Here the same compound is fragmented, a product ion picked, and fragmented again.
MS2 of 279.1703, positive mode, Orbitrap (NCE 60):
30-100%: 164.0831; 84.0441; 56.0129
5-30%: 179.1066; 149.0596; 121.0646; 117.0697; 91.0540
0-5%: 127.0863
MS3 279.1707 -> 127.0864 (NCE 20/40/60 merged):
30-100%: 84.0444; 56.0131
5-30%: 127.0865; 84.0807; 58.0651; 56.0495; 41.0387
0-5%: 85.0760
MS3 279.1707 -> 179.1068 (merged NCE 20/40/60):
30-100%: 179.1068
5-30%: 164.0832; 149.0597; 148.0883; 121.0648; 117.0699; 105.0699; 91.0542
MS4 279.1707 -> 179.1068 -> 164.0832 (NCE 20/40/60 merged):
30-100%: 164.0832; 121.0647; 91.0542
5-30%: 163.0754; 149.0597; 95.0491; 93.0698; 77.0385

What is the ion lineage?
C15H23N2O3+ -(C9H12O2)-> C6H11N2O+
C15H23N2O3+ -(C4H8N2O)-> C11H15O2+ -(CH3)-> C10H12O2+
ADDUCT	[M+H]+
FORMULA	C15H22N2O3
SMILES	COc1cc(C)c(C(C)NC(=O)N2CCC2)cc1OC
